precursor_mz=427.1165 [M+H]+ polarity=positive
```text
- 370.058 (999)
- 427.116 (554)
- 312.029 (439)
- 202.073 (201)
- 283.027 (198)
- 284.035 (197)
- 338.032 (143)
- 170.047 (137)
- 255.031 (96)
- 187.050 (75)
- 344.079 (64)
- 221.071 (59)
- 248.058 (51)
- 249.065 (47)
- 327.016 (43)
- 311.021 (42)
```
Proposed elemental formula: C21H19ClN4O4. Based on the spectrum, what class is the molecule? Quinoline carboxamides. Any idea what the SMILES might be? COc1cc2nccc(Oc3ccc(NC(=O)NC4CC4)c(Cl)c3)c2cc1C(N)=O. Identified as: Lenvatinib. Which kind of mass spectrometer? Orbitrap ID-X, MSn scans merged into one pseudo-MS2. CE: NCE 20/40/45/60 merged.
